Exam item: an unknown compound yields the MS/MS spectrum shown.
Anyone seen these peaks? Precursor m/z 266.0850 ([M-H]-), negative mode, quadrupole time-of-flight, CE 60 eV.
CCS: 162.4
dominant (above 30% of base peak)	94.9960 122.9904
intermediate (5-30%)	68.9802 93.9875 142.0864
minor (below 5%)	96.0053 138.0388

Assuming [M-H]-, what neutral mass results? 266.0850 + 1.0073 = 267.0923 Da.
formula_candidates=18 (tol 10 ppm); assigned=C13H17NO3S; error=-2.4 ppm; rdbe=6
Interpreting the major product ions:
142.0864 C7H12NO2-, loss of C6H4OS
122.9904 C6H3OS-, loss of C7H13NO2
94.9960 C5H3S-, loss of C8H13NO3
Best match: O=C(O)CCC1CCN(C(=O)Cc2ccsc2)C1 [C13H17NO3S]
Note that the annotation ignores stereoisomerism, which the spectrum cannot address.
